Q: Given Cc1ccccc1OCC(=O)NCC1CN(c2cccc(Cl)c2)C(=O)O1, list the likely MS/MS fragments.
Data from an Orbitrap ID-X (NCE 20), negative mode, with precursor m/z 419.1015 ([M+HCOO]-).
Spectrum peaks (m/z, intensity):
strong (>30%): 107.0496 329.1052
medium (5-30%): 44.9977 82.0292 221.0478
weak (<5%): 126.0109
